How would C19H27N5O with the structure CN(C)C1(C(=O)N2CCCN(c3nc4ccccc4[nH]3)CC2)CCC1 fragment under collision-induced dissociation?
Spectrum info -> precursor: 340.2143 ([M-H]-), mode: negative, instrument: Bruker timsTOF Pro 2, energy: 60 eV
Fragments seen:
m/z 117.0462; height 338
m/z 131.0487; height 167
m/z 132.0569; height 603
m/z 142.0404; height 31
m/z 144.0569; height 76
m/z 156.0576; height 25
m/z 158.0730; height 999
